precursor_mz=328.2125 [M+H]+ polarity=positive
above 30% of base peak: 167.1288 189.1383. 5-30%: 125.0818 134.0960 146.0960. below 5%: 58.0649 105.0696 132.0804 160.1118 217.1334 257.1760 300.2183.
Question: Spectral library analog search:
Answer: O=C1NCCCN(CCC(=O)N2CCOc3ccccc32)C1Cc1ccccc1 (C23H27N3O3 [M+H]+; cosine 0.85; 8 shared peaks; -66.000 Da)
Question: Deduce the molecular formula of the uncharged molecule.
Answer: C18H25N5O
Question: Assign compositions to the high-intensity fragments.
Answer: 300.2183 C17H26N5+, 257.1760 C15H21N4+, 189.1383 C12H17N2+, 167.1288 C8H15N4+, 146.0960 C10H12N+, 134.0960 C9H12N+, 132.0804 C9H10N+, 125.0818 C5H9N4+
Question: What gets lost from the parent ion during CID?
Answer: CO (carbon monoxide) to 300.2183
Question: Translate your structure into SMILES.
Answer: CC(C)n1ncnc1CN1CCCNC(=O)C1Cc1ccccc1
Question: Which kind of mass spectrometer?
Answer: Orbitrap ID-X
Question: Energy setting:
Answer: NCE 30%
